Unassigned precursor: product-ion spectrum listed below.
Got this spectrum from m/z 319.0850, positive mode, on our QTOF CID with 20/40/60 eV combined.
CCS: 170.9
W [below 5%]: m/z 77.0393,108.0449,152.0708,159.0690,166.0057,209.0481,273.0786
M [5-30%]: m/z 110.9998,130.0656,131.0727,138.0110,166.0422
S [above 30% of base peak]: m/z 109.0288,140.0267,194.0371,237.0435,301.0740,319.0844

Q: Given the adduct [M+H]+, what is the neutral mass? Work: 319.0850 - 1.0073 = 318.0777 Da.
Mass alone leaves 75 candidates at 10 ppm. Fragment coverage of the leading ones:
C11H12F2N4O5 +0.5 ppm, 99%
C12H16FN2O5P -1.1 ppm, 99%
C16H15ClN2O3 +1.9 ppm, 99%
C14H11FN4O4 +4.1 ppm, 98%
C10H16ClN6O2P +5.1 ppm, 100%
C10H16ClN6O2P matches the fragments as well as C16H15ClN2O3; still, the formula is C16H15ClN2O3 (+1.9 ppm, RDBE 10).
Major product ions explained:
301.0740 C16H14ClN2O2+, loss of water (H2O)
237.0435 C11H10ClN2O2+, loss of C5H6O
194.0371 C10H9ClNO+, loss of C6H7NO2
166.0422 C9H9ClN+, loss of C7H7NO3
140.0267 C7H7ClN+, loss of C9H9NO3
138.0110 C7H5ClN+, loss of C9H11NO3
131.0727 C9H9N+, loss of C7H7ClNO3
130.0656 C9H8N+, loss of C7H8ClNO3
109.0288 C6H5O2+, loss of C10H11ClN2O
Pieces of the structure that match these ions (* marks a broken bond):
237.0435 *C(=O)NC1CCN(c2ccccc2Cl)C1=O
194.0371 *C1CCN(c2ccccc2Cl)C1=O
140.0267 *CN(*)c1ccccc1Cl
138.0110 *CN(*)c1ccccc1Cl
The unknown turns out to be N-[1-(2-chlorophenyl)-2-oxopyrrolidin-3-yl]-5-methylfuran-2-carboxamide; its formula is C16H15ClN2O3 and its SMILES is Cc1ccc(C(=O)NC2CCN(c3ccccc3Cl)C2=O)o1.
